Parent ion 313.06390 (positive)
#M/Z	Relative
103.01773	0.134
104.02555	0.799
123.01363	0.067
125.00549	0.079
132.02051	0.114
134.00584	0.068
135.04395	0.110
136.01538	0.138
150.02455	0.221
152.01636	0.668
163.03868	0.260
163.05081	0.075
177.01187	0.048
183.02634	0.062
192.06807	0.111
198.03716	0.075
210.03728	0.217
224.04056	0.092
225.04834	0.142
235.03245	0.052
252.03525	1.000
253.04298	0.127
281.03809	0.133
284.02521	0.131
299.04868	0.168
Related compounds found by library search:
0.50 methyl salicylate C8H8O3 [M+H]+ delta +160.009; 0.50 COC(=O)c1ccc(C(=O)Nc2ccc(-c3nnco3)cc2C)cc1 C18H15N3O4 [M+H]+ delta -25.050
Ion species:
[M+H]+
Possible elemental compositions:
C16H12N2O3S (-0.8 ppm), C14H14FO5P (+1.1 ppm), C11H19Cl2N2O2P (+1.6 ppm); 41 CHNOPSFCl formulas within 5 ppm
Empirical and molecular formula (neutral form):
C16H12N2O3S
Composition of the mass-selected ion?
C16H13N2O3S+
Loss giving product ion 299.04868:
CH2
Degree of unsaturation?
12
Structure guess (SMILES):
COC(=O)c1ccc(C(=O)Nc2ccc3scnc3c2)cc1
Instrument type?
Orbitrap ID-X
Collision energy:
NCE 60
